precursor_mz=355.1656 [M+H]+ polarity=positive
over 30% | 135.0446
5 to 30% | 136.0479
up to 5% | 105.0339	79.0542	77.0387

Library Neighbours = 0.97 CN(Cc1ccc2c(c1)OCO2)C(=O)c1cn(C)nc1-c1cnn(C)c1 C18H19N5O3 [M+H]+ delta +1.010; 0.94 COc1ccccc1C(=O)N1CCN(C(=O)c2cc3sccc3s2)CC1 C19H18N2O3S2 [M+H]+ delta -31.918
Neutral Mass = 354.1580
Candidate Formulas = C20H22N2O4 (+1.0 ppm), C10H23FN8O3S (-4.1 ppm), C15H22F4N2O3 (+4.7 ppm), C11H27N6O3PS (-5.6 ppm), C16H18N8O2 (+8.6 ppm); 67 CHNOPSFCl formulas within 10 ppm
Formula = C20H22N2O4
Fragments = 135.0446 C8H7O2+; 77.0387 C6H5+
Smiles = Cc1ccc(C#N)cc1OCC(O)CN(C)Cc1ccc2c(c1)OCO2
Instrument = Bruker timsTOF Pro 2
Collision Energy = 40 eV
Ccs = 181.3
